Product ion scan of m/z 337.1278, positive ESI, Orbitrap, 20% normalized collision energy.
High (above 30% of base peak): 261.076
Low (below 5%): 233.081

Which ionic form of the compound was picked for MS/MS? [M+H]+. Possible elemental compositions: C17H20O7 (-1.1 ppm), C13H25ClN4S2 (-1.2 ppm), C10H23ClF2N4O2S (+2.1 ppm), C18H24O2S2 (-3.7 ppm), C14H20N6S2 (+4.3 ppm); 34 CHNOPSFCl formulas within 5 ppm. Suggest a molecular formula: C17H20O7. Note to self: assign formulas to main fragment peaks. 261.076 C14H13O5+. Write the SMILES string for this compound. c12cc(OC)c(O)c(C=O)c1oc(=O)c(CCOCCOC)c2C.
